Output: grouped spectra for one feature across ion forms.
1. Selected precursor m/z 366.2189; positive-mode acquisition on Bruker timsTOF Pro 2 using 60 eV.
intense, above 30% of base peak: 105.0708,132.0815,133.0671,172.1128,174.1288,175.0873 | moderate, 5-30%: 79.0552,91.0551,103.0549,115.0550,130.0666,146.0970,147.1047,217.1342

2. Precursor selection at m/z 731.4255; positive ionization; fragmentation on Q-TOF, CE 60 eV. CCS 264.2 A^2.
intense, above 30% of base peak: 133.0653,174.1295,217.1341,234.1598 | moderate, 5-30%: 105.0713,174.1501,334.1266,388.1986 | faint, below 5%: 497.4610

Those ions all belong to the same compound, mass 365.2116 from 366.2189 as [M+H]+, 365.2091 from 731.4255 as [2M+H]+.
Molecular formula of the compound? C22H27N3O2. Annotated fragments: from the [2M+H]+ precursor, 234.1598 C13H20N3O+; 217.1341 C13H17N2O+; 174.1295 C12H16N+; 133.0653 C9H9O+; 105.0713 C8H9+. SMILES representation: CC(NC(=O)NC1c2ccccc2CC1O)c1cccc(N2CCCC2)c1.
